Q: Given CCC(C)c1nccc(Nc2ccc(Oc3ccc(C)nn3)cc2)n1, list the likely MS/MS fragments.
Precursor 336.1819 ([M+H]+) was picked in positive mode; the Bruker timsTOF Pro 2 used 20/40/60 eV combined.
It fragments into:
strong (>30%): 336.1822 [C19H22N5O+]
medium (5-30%): 253.1087 185.0722 [C11H9N2O+] 306.1350 [C17H16N5O+] 199.0904
weak (<5%): 226.0988 [C13H12N3O+] 130.0647 159.0796 116.0498 [C8H6N+] 142.0531 [C9H6N2+] 212.0819 [C12H10N3O+] 156.0688 [C10H8N2+] 143.0607 [C9H7N2+] 292.1191 [C16H14N5O+] 157.0743 170.0477 158.0712 [C9H8N3+] 131.0621 [C8H7N2+]
Ion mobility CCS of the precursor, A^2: 194.6
